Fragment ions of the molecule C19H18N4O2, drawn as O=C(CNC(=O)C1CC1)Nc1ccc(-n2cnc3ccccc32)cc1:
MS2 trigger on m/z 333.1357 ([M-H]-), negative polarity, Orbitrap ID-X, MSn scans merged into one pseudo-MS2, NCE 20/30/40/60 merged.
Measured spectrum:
mz,intensity,formula
80.0505,3,C5H6N-
117.0460,35,C7H5N2-
124.0402,9,C6H6NO2-
180.0693,10,
181.0770,8,
207.0801,16,C13H9N3-
208.0877,100,C13H10N3-
333.1353,21,C19H17N4O2-
